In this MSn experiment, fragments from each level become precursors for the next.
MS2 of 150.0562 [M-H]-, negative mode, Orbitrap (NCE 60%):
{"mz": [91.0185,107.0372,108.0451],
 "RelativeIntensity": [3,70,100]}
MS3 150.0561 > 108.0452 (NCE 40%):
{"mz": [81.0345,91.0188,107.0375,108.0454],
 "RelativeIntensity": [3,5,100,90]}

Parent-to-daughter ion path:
C8H8NO2- -(C2H2O)-> C6H6NO-
1. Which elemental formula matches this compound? C8H9NO2
2. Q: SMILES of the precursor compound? CC(=O)Nc1ccccc1O
3. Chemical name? 2-Acetamidophenol
